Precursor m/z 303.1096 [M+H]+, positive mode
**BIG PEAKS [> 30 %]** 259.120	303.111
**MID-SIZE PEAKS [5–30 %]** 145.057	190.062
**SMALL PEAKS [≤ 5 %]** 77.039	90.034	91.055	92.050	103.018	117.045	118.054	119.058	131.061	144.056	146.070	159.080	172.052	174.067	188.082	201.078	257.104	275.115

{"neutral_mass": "302.1015", "formula": "C14H14N4O4", "smiles": "O=C(O)C1COCCN1C(=O)c1ccc(-n2cncn2)cc1", "instrument": "Bruker timsTOF Pro 2", "collision_energy": "20/40/60 eV combined", "ccs": "180.6"}
